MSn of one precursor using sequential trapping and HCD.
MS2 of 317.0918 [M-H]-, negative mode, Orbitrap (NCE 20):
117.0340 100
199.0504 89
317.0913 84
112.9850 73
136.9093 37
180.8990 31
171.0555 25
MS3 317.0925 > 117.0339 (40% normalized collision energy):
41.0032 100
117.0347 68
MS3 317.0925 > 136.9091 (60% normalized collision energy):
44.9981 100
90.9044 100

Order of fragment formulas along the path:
C19H13N2O3- -(C11H8N2O2)-> C8H5O-
Question: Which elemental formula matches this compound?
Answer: C19H14N2O3
Question: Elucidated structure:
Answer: O=C(NCc1cncc(-c2ccoc2)c1)c1cc2ccccc2o1
